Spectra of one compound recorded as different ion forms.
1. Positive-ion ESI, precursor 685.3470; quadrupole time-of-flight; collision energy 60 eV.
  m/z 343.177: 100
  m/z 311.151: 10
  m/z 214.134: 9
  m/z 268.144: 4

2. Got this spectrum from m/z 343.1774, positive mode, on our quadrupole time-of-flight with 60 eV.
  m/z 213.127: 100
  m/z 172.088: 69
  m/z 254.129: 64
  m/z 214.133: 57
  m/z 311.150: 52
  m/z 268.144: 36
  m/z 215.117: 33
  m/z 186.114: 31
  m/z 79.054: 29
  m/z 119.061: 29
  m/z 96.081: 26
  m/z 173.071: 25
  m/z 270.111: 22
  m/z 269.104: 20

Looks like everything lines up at 342.1699 from 685.3470 as [2M+H]+, 342.1701 from 343.1774 as [M+H]+ neutral.
- Give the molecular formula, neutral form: C18H22N4O3
- Interpreted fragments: from the [2M+H]+ precursor, 343.177 C18H23N4O3+; 311.151 C17H19N4O2+; 268.144 C16H18N3O+; 214.134 C13H16N3+
- Please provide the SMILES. O(C)C(=O)NCCC(=O)Nc1ccc(-c2ncc3n2CCCC3)cc1
